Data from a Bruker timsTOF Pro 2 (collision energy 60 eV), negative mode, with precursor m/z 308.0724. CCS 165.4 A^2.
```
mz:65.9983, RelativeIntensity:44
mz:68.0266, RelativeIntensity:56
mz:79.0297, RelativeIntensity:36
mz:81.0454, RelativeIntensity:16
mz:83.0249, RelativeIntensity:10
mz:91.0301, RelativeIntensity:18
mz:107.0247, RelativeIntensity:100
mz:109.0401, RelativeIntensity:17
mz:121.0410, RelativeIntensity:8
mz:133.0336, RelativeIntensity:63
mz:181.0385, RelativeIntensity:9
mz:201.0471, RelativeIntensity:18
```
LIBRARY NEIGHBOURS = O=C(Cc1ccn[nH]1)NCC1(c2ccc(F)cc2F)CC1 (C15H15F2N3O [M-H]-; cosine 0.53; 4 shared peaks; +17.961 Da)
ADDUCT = [M-H]-
NEUTRAL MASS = 309.0793
CANDIDATE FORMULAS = C8H10F3N7O3 (-0.1 ppm), C13H13ClFN5O (+1.3 ppm), C8H18F3N3O2S2 (+1.4 ppm), C13H21ClFNS2 (+2.8 ppm), C7H17F2N3O6S (-3.0 ppm); 57 CHNOPSFCl formulas within 10 ppm
FORMULA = C13H13ClFN5O
FRAGMENTS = 133.0336 C8H4FN-, 68.0266 C2H2N3-, 65.9983 C3NO-
SMILES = n1nccn1C1CNCC1NC(=O)c1ccc(F)cc1Cl
NAME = 2-chloro-4-fluoro-N-[(3R,4S)-4-(1H-1,2,3-triazol-1-yl)pyrrolidin-3-yl]benzamide
